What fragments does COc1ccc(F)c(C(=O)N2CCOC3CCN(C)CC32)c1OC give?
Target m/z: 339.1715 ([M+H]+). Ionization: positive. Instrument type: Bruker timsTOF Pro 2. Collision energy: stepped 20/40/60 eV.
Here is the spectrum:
339.1729,1000 C17H24FN2O4+
183.0462,775 C9H8FO3+
140.0274,250 C7H5FO2+
139.0195,174 C7H4FO2+
168.0224,164
96.0818,42 C6H10N+
138.0117,32 C7H3FO2+
226.0879,28 C11H13FNO3+
182.0618,22 C9H9FNO2+
Ion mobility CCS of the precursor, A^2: 181.0
